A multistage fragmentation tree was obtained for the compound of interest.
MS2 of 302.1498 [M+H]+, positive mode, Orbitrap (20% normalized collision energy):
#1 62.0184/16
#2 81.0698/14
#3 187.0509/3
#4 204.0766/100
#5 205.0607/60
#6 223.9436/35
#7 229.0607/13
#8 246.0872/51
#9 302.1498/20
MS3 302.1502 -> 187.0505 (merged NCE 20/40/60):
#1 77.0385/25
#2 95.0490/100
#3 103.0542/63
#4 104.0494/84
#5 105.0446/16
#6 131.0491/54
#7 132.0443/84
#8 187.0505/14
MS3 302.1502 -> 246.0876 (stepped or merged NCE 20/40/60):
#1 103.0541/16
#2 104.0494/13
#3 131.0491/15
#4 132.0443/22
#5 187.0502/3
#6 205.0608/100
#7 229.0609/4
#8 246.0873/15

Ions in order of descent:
C16H20N3O3+ -(C6H13NO)-> C10H7N2O2+
C16H20N3O3+ -(C4H8)-> C12H12N3O3+
FORMULA	C16H19N3O3
SMILES	CC1(C)CC(NC(=O)c2cc(-c3ccccc3O)n[nH]2)CO1
